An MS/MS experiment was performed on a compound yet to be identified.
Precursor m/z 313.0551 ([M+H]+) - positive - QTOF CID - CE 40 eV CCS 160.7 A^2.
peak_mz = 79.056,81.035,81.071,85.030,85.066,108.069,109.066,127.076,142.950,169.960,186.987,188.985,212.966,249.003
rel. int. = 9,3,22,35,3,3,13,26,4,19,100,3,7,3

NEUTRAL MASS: 312.0473
PRECURSOR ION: C13H18BrN2O2+
FORMULA: C13H17BrN2O2
RDBE: 6
SMILES: Cc1nc(NC(=O)CCC2CCCO2)ccc1Br
